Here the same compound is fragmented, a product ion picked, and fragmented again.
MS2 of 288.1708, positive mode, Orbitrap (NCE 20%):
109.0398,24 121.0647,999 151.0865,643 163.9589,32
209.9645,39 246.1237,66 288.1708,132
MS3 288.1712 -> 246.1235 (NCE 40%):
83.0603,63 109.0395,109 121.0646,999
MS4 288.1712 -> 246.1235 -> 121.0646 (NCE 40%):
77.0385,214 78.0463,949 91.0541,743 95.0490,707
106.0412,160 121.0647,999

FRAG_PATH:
C16H22N3O2+ -(C3H6)-> C13H16N3O2+ -(C5H7N3O)-> C8H9O+
1. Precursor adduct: [M+H]+
2. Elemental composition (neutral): C16H21N3O2
3. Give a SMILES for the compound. COc1ccc(CNC(=O)c2cnn(C(C)C)c2C)cc1
